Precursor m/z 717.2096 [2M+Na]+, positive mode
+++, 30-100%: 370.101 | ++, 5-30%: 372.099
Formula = C17H18FN3O2S
Instrument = Bruker timsTOF Pro 2
Collision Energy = 40 eV
Ccs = 258.1
